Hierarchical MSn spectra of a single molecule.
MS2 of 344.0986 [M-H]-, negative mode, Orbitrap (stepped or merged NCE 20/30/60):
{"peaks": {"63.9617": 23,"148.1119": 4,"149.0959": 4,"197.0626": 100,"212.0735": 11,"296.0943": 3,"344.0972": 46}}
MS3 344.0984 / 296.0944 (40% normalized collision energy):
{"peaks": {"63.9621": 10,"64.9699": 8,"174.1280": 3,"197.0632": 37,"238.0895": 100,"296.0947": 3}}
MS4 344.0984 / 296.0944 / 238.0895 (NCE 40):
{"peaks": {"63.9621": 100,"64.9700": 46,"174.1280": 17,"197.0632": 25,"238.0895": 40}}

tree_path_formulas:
C15H22NO4S2-, minus CH4S gives C14H18NO4S-, minus C2H2O2 gives C12H16NO2S-
1. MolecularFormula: C15H23NO4S2
2. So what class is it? Amino acids, peptides, and analogues
3. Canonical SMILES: CSCCC(NS(=O)(=O)c1ccc(C(C)(C)C)cc1)C(=O)O
